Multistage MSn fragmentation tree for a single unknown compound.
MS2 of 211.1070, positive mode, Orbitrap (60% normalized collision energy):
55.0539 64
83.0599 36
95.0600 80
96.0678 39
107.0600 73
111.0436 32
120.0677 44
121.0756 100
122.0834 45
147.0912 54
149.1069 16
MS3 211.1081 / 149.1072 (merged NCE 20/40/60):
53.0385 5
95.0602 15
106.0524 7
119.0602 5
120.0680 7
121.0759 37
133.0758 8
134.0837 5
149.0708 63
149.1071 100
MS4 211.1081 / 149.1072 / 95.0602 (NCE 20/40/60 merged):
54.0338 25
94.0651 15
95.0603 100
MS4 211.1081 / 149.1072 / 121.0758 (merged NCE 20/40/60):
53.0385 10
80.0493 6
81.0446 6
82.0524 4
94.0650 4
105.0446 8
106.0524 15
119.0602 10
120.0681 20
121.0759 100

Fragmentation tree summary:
C10H15N2O3+, minus CH2O3 gives C9H13N2+, minus C4H6 gives C5H7N2+
C10H15N2O3+, minus CH2O3 gives C9H13N2+, minus C2H4 gives C7H9N2+
adduct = [M+H]+
formula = C10H14N2O3
smiles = Cn1ccnc1C1OCCCC1C(=O)O
